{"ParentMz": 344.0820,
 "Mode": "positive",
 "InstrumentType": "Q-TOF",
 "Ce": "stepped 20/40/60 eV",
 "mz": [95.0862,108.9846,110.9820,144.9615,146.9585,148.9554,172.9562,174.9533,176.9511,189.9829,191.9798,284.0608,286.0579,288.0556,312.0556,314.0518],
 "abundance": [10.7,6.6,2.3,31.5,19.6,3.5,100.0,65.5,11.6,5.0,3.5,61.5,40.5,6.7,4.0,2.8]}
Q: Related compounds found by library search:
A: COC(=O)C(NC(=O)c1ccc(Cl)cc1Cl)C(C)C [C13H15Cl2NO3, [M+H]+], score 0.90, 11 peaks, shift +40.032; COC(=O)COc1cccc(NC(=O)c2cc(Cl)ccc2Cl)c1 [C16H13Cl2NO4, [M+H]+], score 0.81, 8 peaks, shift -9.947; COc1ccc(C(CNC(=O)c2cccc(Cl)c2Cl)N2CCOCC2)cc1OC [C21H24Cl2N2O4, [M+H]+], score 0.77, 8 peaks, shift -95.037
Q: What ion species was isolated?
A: [M+H]+
Q: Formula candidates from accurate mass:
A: C16H19Cl2NO3 (+1.5 ppm), C9H15F2N5O5S (-4.3 ppm), C11H13N5O8 (-4.9 ppm), C10H19FN3O5PS (-5.8 ppm), C18H15FNO3P (-7.7 ppm); 93 CHNOPSFCl formulas within 10 ppm
Q: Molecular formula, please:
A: C16H19Cl2NO3
Q: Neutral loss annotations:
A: CH4O (methanol) to 312.0556
Q: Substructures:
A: ester; amide; methoxy; benzene ring; aryl chloride
Q: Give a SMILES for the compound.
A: COC(=O)C1(NC(=O)c2cc(Cl)ccc2Cl)CCCCCC1
